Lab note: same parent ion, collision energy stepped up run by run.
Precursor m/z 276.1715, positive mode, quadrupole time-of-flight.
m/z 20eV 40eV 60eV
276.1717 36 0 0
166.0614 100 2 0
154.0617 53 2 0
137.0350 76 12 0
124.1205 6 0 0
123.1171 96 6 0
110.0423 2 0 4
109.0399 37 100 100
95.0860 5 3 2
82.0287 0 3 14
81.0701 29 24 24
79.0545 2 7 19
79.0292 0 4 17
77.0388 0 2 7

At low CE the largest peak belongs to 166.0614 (C7H8N3O2+); by high CE, 109.0399 (C5H5N2O+) is largest.
Q: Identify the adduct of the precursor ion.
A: [M+H]+
Q: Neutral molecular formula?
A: C15H21N3O2
Q: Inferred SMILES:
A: COc1cncc(C(=O)N2CC3(CCC3)C2C(C)C)n1
